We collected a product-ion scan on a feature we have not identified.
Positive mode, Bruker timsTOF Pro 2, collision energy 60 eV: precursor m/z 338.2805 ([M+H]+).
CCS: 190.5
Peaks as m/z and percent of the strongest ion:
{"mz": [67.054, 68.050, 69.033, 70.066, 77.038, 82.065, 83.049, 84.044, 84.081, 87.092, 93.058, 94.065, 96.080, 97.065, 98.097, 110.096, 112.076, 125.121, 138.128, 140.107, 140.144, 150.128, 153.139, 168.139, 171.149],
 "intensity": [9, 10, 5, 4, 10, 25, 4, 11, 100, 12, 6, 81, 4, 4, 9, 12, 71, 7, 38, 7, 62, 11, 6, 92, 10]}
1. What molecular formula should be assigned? C19H35N3O2
2. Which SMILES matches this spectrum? CC(C)CN1CCC(C(=O)N2CCN(C3CCCC3O)CC2)CC1
